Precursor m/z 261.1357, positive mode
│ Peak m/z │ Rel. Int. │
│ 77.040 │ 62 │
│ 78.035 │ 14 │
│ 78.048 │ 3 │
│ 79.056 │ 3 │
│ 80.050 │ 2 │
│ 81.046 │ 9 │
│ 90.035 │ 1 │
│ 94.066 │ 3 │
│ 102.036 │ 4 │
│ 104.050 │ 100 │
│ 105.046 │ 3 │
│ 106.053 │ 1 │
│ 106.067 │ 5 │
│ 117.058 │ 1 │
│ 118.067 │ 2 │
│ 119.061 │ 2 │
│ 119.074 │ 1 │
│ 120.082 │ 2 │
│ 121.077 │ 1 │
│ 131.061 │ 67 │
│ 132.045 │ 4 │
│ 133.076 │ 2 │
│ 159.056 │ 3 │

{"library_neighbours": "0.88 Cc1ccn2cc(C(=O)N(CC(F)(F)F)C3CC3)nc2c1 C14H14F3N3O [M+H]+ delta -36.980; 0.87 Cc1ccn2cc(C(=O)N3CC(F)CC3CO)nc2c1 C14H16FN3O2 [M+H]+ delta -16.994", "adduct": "[M+H]+", "candidate_formulas": "C13H16N4O2 (+4.2 ppm), C10H20ClF3N2 (+6.6 ppm), C8H16F4N4O (+9.2 ppm); 13 CHNOPSFCl formulas within 10 ppm", "formula": "C13H16N4O2", "fragments": "131.061 C8H7N2+, 102.036 C7H4N+, 81.046 C4H5N2+", "smiles": "Cc1c(C(=O)N(C)CCC(N)=O)ccc2cncn12", "name": "3-(N-methyl-1-{5-methylimidazo[1,5-a]pyridin-6-yl}formamido)propanamide", "instrument": "Bruker timsTOF Pro 2", "collision_energy": "60 eV"}
